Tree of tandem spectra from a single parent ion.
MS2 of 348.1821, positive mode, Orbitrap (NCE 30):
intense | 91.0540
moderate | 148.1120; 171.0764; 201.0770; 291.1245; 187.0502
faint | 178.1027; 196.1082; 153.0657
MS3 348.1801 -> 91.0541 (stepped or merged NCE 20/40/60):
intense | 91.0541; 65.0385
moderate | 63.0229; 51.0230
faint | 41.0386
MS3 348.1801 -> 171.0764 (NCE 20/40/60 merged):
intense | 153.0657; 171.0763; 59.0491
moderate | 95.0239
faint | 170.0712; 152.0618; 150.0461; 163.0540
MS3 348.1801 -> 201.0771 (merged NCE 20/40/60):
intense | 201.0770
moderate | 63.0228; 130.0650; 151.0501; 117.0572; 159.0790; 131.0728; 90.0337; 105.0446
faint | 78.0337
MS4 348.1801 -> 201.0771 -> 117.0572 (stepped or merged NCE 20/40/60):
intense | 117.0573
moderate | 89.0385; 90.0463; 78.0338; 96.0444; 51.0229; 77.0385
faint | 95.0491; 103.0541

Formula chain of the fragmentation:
C20H22N5O+ -(C13H15N5O)-> C7H7+
C20H22N5O+ -(C10H13N)-> C10H9N4O+ -(C2H2N3O)-> C8H7N+
1. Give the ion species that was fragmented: [M+H]+
2. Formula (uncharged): C20H21N5O
3. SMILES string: O=C(NCc1ccnc(-n2cccn2)c1)N(Cc1ccccc1)C1CC1
